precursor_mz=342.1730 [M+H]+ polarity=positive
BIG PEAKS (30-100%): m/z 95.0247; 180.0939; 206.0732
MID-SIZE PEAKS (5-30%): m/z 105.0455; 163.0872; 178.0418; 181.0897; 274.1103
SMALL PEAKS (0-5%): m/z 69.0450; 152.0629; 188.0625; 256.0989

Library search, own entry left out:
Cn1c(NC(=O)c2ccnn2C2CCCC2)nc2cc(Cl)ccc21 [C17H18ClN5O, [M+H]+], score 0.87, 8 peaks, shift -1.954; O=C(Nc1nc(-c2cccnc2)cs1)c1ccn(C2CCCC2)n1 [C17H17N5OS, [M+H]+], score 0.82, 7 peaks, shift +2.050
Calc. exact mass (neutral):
341.1652
Formula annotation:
C18H20FN5O
Any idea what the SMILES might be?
c1cc2nc(NC(=O)c3ccnn3C3CCCC3)n(CC)c2cc1F
Instrument:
Bruker timsTOF Pro 2
CE:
40 eV
Collision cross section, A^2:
185.7
